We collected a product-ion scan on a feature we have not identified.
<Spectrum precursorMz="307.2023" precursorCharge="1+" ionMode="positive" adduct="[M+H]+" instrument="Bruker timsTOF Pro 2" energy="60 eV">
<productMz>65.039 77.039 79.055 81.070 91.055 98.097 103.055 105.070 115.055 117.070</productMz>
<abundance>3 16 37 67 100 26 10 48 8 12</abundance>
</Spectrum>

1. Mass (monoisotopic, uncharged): 306.1943
2. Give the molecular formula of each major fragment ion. 105.070 C8H9+; 98.097 C6H12N+; 91.055 C7H7+; 81.070 C6H9+; 79.055 C6H7+
3. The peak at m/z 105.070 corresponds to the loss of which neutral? C9H18N2O3
4. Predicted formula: C17H26N2O3
5. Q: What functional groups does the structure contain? alcohol, methoxy, urea, benzene ring
6. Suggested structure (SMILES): c1(C(CCO)NC(=O)NC2CCCCC2OC)ccccc1
7. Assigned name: 1-[(1R)-3-hydroxy-1-phenylpropyl]-3-(2-methoxycyclohexyl)urea
